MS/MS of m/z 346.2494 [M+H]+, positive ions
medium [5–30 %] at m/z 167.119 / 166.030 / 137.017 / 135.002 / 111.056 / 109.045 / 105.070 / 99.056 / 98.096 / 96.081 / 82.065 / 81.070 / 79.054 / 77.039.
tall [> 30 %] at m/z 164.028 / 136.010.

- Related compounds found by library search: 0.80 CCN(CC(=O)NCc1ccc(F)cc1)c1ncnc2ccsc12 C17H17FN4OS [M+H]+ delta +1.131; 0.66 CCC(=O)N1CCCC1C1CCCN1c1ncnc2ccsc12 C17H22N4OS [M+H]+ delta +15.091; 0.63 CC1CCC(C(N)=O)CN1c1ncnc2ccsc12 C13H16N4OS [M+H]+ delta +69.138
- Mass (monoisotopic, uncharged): 345.2416
- Formula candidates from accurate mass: C13H31N9S (-0.5 ppm), C20H31N3O2 (+1.4 ppm), C18H36NO3P (-3.4 ppm), C19H36ClNO2 (-3.9 ppm), C15H29F2N7 (-9.1 ppm); 14 CHNOPSFCl formulas within 10 ppm
- Neutral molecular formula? C20H31N3O2
- Main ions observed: 111.056 C5H7N2O+, 81.070 C6H9+, 79.054 C6H7+
- Which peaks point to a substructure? 77.039 = phenyl
- What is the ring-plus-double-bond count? 7
- Structure, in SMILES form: CC(C)OCc1cccc(CNC(=O)N2CCC3CCC(C2)N3C)c1
- MS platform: Bruker timsTOF Pro 2
- CE: 60 eV
- CCS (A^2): 178.9
